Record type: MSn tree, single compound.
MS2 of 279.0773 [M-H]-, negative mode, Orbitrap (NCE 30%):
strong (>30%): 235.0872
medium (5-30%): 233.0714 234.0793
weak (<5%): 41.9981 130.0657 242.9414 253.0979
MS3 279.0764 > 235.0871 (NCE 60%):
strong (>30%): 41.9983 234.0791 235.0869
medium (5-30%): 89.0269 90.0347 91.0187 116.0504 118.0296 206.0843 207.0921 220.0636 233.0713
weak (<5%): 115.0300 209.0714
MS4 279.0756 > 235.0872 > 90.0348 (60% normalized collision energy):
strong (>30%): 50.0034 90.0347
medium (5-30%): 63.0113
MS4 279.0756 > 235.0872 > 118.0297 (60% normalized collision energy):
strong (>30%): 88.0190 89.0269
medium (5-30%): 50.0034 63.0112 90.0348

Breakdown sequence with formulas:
C16H11N2O3- -(CO2)-> C15H11N2O-
Q: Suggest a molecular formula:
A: C16H12N2O3
Q: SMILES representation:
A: Cc1ccc(-c2noc(-c3ccc(C(=O)O)cc3)n2)cc1
